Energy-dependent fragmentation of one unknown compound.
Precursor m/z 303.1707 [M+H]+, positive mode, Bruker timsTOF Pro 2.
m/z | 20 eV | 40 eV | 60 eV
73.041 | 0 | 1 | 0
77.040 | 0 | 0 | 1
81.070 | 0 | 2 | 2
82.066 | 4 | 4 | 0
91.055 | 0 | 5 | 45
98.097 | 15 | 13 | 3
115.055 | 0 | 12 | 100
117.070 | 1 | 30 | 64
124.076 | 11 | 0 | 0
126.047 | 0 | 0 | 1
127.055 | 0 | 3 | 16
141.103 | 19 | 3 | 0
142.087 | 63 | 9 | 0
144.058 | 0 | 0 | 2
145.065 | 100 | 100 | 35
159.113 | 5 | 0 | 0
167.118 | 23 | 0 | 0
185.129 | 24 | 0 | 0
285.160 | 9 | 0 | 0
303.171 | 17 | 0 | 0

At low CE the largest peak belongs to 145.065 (C10H9O+); by high CE, 115.055 (C9H7+) is largest.
1. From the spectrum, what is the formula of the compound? C17H22N2O3
2. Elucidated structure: CC(NC(=O)N1CCC(C)(O)CC1)c1cc2ccccc2o1
